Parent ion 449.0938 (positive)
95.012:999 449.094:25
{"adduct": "[M+H]+", "candidate_formulas": "C20H18F5O4P (+0.5 ppm), C19H20N4O5S2 (-2.2 ppm), C14H25Cl2F3O8 (-3.0 ppm), C25H18F2N2S2 (-3.2 ppm), C12H21ClN4O12 (+4.6 ppm); 185 CHNOPSFCl formulas within 5 ppm", "formula": "C19H20N4O5S2", "precursor_ion": "C19H21N4O5S2+", "rdbe": "12", "groups": "amide, sulfonamide, piperazine, furan, thiophene", "smiles": "O=C(c1ccoc1)N1CCN(S(=O)(=O)c2cc(-c3noc(C4CCC4)n3)cs2)CC1", "name": "1-{[4-(5-CYCLOBUTYL-1,2,4-OXADIAZOL-3-YL)THIOPHEN-2-YL]SULFONYL}-4-(FURAN-3-CARBONYL)PIPERAZINE", "instrument": "Orbitrap ID-X", "collision_energy": "NCE 30"}
